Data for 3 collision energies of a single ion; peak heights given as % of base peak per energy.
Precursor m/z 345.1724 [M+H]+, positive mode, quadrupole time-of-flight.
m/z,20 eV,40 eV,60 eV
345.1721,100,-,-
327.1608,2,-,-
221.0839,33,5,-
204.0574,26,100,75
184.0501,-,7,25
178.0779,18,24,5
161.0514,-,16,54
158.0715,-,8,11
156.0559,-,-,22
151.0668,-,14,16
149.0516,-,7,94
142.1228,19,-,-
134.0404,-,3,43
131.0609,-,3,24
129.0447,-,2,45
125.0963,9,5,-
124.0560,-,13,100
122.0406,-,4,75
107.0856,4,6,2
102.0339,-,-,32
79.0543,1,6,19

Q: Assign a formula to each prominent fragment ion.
221.0839 C10H10FN4O+, 204.0574 C10H7FN3O+, 184.0501 C10H6N3O+, 178.0779 C9H9FN3+, 161.0514 C9H6FN2+, 158.0715 C9H8N3+, 156.0559 C9H6N3+, 142.1228 C8H16NO+
Neutral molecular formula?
C18H21FN4O2
Top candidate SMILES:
O=C(Nc1cnn(-c2ccccc2F)c1)NC1CCCC2OCCC12
